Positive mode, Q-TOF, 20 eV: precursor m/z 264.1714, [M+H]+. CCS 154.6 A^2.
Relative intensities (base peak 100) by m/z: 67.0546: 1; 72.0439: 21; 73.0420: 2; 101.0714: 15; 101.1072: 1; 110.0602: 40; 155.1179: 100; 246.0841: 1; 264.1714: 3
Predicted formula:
C14H21N3O2
Any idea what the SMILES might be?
Cc1cccc(OC2CCN(C(=O)N(C)C)CC2)n1
What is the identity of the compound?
N,N-dimethyl-4-[(6-methylpyridin-2-yl)oxy]piperidine-1-carboxamide
